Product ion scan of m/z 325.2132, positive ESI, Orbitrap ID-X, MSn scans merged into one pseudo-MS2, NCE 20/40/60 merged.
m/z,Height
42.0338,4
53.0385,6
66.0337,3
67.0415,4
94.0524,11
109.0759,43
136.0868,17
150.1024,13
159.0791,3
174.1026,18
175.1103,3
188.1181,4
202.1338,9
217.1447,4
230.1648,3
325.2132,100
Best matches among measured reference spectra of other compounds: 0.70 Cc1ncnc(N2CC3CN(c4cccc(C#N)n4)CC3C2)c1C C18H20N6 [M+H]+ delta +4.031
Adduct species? [M+H]+
Formula: C18H24N6
Which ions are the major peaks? 202.1338 C12H16N3+; 174.1026 C10H12N3+; 150.1024 C8H12N3+; 136.0868 C7H10N3+; 109.0759 C6H9N2+; 94.0524 C5H6N2+; 53.0385 C4H5+; 42.0338 C2H4N+
Top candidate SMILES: CCc1cc(N2CC3CN(c4ncnc(C)c4C)CC3C2)ncn1
